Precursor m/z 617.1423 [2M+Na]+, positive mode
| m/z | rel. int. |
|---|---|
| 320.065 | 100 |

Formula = C14H16ClNO4
Rdbe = 7
Instrument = Bruker timsTOF Pro 2
Collision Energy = stepped 20/40/60 eV
Ccs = 278.0
